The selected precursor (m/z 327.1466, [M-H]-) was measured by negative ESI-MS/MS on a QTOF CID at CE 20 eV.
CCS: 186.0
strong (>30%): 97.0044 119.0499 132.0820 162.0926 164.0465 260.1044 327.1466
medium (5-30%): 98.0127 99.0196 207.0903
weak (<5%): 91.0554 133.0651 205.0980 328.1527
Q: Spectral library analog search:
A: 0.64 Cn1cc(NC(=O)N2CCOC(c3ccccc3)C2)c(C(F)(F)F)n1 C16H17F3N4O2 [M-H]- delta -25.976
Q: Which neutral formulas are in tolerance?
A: C17H20N4O3 (+1.0 ppm), C11H26Cl2N6O (-1.9 ppm), C13H26ClFN2O4 (-8.0 ppm), C15H19F3N4O (+8.5 ppm); 45 CHNOPSFCl formulas within 10 ppm
Q: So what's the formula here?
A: C17H20N4O3
Q: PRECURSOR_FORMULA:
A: C17H19N4O3-
Q: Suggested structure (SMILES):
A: O1CCN(C(=O)NCc2nc(C3CC3)no2)CC1c1ccccc1
